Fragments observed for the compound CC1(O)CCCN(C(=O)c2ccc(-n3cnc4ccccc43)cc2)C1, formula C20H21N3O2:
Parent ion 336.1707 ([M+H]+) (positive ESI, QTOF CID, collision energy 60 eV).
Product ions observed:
194.084 100 = C13H10N2+, 193.077 48 = C13H9N2+, 250.099 19 = C15H12N3O+, 290.131 14 = C18H16N3O+, 318.161 9 = C20H20N3O+, 223.087 7 = C14H11N2O+, 192.069 7 = C13H8N2+, 92.050 6 = C6H6N+, 336.171 5 = C20H22N3O2+, 208.100 5, 166.066 5 = C12H8N+, 264.114 2 = C16H14N3O+
